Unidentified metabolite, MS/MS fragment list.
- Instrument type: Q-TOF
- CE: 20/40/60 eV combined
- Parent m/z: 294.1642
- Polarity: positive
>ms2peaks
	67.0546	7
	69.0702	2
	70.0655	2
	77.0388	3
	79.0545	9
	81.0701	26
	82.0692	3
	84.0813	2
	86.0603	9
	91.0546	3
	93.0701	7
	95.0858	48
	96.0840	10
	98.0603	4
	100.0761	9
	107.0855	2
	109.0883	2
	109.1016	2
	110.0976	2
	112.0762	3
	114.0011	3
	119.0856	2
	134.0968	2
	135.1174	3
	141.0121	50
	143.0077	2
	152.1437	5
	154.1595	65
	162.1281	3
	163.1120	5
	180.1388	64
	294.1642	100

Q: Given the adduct [M+H]+, what is the neutral mass? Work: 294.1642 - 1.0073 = 293.1569 Da.
There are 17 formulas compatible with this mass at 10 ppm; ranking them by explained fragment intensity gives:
C15H23N3OS +2.5 ppm, 95%
C17H21F2NO -7.5 ppm, 80%
C17H24ClNO +7.8 ppm, 80%
C15H23N3OS (+2.5 ppm, RDBE 6) gives the best fit to the product ions.
Peak-by-peak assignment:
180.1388 C11H18NO+, loss of C4H6N2S
154.1595 C10H20N+, loss of C5H4N2OS
141.0121 C5H5N2OS+, loss of C10H19N
100.0761 C5H10NO+, loss of C10H14N2S
95.0858 C7H11+, loss of C8H13N3OS
86.0603 C4H8NO+, loss of C11H16N2S
81.0701 C6H9+, loss of C9H15N3OS
Substructure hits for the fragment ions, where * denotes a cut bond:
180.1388 *C(=O)N1CCCC2(CCCCC2)C1
154.1595 *N1CCCC2(CCCCC2)C1
141.0121 *C(=O)Nc1nc(C)cs1
81.0701 *C1(*)CCCCC1
Structure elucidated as Cc1csc(NC(=O)N2CCCC3(CCCCC3)C2)n1; its formula is C15H23N3OS.
